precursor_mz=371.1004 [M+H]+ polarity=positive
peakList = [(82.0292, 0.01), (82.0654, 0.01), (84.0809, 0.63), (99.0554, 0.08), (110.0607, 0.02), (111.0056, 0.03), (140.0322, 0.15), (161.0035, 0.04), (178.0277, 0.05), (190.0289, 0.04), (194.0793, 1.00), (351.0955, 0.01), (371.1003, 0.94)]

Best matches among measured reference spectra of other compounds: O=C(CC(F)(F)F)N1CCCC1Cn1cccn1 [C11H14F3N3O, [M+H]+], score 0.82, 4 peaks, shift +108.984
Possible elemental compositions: C16H19ClN2O6 (-0.1 ppm), C12H17F3N4O4S (+2.3 ppm), C15H14ClF3N6 (+2.9 ppm), C11H21F3O8S (+5.9 ppm), C12H23N2O7PS (-8.7 ppm); 143 CHNOPSFCl formulas within 10 ppm
Molecular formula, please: C12H17F3N4O4S
What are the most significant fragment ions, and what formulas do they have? 194.0793 C8H11F3NO+; 178.0277 C4H8N3O3S+; 140.0322 C4H5F3NO+; 99.0554 C4H7N2O+; 84.0809 C5H10N+
Substructures: amide; sulfonamide; piperidine; trifluoromethyl
Elucidated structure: Cc1onc(N)c1S(=O)(=O)NC1CCN(C(=O)CC(F)(F)F)CC1
MS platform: Bruker timsTOF Pro 2
CE: stepped 20/40/60 eV
Collision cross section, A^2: 167.8
